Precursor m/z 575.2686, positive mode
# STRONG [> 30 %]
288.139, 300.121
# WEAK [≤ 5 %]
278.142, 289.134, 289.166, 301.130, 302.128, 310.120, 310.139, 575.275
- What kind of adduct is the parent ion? [2M+H]+
- Monoisotopic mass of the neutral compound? 287.1304
- Best-fit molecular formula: C12H21N3O3S
- Instrument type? Bruker timsTOF Pro 2
- CE: 20 eV
- Collision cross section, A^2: 228.9
